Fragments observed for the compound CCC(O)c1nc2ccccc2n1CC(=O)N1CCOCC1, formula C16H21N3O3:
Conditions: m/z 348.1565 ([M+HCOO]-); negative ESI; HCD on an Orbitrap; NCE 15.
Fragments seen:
high (>30%)	44.9976
mid (5-30%)	244.1080, 302.1498
low (<5%)	175.0503
